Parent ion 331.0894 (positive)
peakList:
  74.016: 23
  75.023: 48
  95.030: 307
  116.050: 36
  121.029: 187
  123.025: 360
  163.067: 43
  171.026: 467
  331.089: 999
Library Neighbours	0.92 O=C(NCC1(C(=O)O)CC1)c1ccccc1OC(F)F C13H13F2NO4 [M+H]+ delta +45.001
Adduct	[M+H]+
Neutral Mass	330.0816
Formula	C17H12F2N2O3
Fragments	171.026 C8H5F2O2+; 121.029 C7H5O2+; 116.050 C8H6N+; 95.030 C6H4F+; 75.023 C6H3+
Smiles	C(F)(F)Oc1ccccc1C(=O)Nc1ccc(-c2cnco2)cc1
Instrument	Bruker timsTOF Pro 2
Collision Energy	stepped 20/40/60 eV
Ccs	183.8
